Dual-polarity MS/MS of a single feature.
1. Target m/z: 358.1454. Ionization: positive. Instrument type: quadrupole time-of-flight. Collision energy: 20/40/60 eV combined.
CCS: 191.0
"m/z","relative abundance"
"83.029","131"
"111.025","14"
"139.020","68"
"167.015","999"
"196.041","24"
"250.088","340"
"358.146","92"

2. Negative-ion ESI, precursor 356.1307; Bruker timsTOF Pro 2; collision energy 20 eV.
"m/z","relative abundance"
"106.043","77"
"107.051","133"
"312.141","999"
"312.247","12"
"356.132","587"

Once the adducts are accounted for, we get 357.1381 from 358.1454 as [M+H]+, 357.1380 from 356.1307 as [M-H]-.
{"formula": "C20H20FNO4", "fragments": "from the [M-H]- precursor, 312.141 C19H19FNO2-; 107.051 C7H7O-; 106.043 C7H6O-", "name": "3-fluoro-4-[4-(4-methylphenoxy)piperidine-1-carbonyl]benzoic acid", "smiles": "Cc1ccc(OC2CCN(C(=O)c3ccc(C(=O)O)cc3F)CC2)cc1"}
